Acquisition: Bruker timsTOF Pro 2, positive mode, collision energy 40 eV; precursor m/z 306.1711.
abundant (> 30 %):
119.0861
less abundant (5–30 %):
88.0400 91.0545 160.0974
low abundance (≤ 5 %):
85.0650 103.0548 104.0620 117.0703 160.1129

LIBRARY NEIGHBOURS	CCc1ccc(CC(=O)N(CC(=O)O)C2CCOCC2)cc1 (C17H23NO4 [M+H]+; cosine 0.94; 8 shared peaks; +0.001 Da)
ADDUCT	[M+H]+
FORMULA	C17H23NO4
DIAGNOSTIC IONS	91.0545 = benzyl/tropylium
GROUPS	carboxylic acid, amide, benzene ring
SMILES	Cc1ccc(C)c(CC(=O)N(CC(=O)O)C2CCOCC2)c1
